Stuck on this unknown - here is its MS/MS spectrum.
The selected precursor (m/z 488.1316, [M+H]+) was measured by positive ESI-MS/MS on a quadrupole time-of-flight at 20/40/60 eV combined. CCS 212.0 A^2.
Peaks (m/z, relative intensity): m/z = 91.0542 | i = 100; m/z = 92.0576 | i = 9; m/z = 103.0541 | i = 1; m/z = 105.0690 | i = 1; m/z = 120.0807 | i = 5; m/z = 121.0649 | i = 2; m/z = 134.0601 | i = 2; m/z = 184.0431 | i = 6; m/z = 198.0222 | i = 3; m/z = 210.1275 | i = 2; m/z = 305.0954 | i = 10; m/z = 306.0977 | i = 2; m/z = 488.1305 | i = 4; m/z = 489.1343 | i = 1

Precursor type [M+H]+; M(neutral) = 488.1316 - 1.0073 = 487.1243 Da.
Of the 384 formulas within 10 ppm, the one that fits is C23H25N3O5S2 (+1.6 ppm, RDBE 13).
Fragment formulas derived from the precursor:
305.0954 C15H17N2O3S+, loss of C8H9NO2S
198.0222 C8H8NO3S+, loss of C15H18N2O2S
184.0431 C8H10NO2S+, loss of C15H16N2O3S
120.0807 C8H10N+, loss of C15H16N2O5S2
91.0542 C7H7+, loss of C16H19N3O5S2; benzyl/tropylium
Fragment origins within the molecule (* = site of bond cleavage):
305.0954 *NC(=O)c1cc(S(=O)(=O)NCc2ccccc2)ccc1C
184.0431 *C(C)c1ccc(S(N)(=O)=O)cc1
120.0807 *NC(C)c1ccc(*)cc1
91.0542 *Cc1ccccc1
The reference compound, Cc1ccc(S(=O)(=O)NCc2ccccc2)cc1C(=O)NC(C)c1ccc(S(N)(=O)=O)cc1, has the formula C23H25N3O5S2.
